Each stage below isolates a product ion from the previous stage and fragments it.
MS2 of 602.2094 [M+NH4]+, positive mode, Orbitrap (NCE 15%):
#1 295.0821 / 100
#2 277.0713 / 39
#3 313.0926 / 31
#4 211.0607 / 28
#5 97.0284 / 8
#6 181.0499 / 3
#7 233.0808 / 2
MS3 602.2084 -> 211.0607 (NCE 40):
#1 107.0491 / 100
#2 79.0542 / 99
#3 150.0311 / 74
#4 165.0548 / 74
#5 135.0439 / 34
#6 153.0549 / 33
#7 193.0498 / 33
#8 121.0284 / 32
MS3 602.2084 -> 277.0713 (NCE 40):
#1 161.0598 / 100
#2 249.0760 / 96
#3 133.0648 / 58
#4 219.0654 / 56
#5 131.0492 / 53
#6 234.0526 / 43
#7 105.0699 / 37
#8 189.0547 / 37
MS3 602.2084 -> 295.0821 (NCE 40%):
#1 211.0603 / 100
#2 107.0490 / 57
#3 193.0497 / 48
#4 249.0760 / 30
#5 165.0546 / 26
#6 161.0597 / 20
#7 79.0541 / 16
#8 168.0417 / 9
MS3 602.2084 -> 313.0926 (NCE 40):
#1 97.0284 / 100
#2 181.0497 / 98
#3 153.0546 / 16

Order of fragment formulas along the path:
C26H36NO15+ -(C16H25NO10)-> C10H11O5+
C26H36NO15+ -(C12H23NO9)-> C14H13O6+
C26H36NO15+ -(C12H21NO8)-> C14H15O7+
C26H36NO15+ -(C12H19NO7)-> C14H17O8+
- Which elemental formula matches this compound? C26H32O15
- Molecule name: Seguinoside F
- Write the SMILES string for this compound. COc1cc(C(=O)OCC2(O)COC(OC3C(Oc4ccc(O)cc4)OC(CO)C(O)C3O)C2O)cc(OC)c1O
